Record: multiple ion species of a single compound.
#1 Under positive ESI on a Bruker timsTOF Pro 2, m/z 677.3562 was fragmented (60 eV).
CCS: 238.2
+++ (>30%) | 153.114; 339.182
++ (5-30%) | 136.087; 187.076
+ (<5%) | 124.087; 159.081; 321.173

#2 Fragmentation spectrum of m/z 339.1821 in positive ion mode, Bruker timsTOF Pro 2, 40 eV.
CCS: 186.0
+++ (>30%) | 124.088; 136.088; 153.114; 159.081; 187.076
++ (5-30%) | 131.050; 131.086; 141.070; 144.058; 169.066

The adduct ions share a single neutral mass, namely 338.1745 from 677.3562 as [2M+H]+, 338.1748 from 339.1821 as [M+H]+.
formula: C19H22N4O2
fragments: from the [M+H]+ precursor, 187.076 C12H11O2+, 159.081 C11H11O+, 153.114 C7H13N4+, 136.088 C7H10N3+, 124.088 C6H10N3+
smiles: Cc1nnc(CNC(=O)C2CC23CCOc2ccccc23)n1C1CC1
